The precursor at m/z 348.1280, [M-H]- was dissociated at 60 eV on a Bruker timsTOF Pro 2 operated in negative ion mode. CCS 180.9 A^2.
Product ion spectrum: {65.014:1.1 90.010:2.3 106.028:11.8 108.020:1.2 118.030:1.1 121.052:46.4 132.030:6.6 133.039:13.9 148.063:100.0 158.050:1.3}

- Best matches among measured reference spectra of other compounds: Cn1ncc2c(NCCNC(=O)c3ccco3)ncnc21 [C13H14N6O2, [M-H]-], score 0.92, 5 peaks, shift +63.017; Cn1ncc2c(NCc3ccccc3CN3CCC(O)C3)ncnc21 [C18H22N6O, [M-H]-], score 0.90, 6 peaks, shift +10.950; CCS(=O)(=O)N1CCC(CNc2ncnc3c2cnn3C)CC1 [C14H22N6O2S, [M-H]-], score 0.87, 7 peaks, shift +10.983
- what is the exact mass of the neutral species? 349.1350
- Proposed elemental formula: C16H17F2N5O2
- Precursor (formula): C16H16F2N5O2-
- Write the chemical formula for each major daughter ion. 148.063 C6H6N5-; 132.030 C5H2N5-; 121.052 C5H5N4-
- Identify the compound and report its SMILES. CCOc1cccc(CNc2ncnc3c2cnn3C)c1OC(F)F
